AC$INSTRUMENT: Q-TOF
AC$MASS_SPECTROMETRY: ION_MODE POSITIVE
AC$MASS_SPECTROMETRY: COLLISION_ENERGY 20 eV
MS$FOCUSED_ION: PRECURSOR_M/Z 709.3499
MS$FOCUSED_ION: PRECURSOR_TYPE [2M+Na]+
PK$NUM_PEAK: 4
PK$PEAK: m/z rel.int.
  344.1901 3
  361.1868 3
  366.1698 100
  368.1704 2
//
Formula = C18H22FN5O
Fragments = 366.1698 C18H22FN5NaO+
Rdbe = 10
